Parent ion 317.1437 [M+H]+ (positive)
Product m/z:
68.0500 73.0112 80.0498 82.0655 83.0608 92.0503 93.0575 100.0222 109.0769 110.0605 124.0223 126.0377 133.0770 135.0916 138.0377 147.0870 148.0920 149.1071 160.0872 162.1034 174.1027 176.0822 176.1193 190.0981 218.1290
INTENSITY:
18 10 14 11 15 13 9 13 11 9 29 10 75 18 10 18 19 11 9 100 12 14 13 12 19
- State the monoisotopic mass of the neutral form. 316.1358
- Candidate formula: C16H20N4OS
- Assign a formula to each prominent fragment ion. 162.1034 C9H12N3+; 133.0770 C8H9N2+; 124.0223 C6H6NS+
- SMILES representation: Cc1cc(N2CCOC(c3nc(C)cs3)C2)nc(C2CC2)n1
- Which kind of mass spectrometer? Bruker timsTOF Pro 2
- CE: 60 eV
- Collision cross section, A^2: 173.2
